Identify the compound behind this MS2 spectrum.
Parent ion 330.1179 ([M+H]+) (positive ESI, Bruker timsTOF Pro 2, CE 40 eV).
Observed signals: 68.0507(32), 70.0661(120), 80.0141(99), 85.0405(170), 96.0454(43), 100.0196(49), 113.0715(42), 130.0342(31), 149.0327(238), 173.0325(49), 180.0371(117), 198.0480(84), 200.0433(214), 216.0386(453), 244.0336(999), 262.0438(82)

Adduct [M+H]+ -> M = 330.1179 - 1.0073 = 329.1106 Da
Elemental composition C13H14F3N5O2 (+2.0 ppm, RDBE 8), picked from 54 formulas within 10 ppm.
Consistent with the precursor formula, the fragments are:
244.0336 C9H5F3N3O2+, loss of C4H10N2
216.0386 C8H5F3N3O+, loss of C5H10N2O
200.0433 C8H5F3N3+, loss of C5H10N2O2
149.0327 C5H4F3N2+, loss of C8H11N3O2
85.0405 C3H5N2O+, loss of C10H10F3N3O
The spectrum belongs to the C13H14F3N5O2 compound NC1CCN(C(=O)c2cc(Cn3ccc(C(F)(F)F)n3)on2)C1.
